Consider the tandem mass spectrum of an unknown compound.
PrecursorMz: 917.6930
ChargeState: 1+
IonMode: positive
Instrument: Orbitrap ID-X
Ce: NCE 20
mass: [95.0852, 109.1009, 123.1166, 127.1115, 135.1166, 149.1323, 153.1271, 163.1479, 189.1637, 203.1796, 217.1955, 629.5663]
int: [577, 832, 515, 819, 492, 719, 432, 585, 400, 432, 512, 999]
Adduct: [M+H]+
Formula: C51H96O13
Smiles: CC(C)=CCCC(C)(O)CCCC(C)(O)CCCC(C)(O)CCCC(C)(O)CCCC(C)(O)CCCC(C)(O)C(O)CCC(C)=CCCC(C)=CCOC1OC(CO)C(O)C(O)C1O
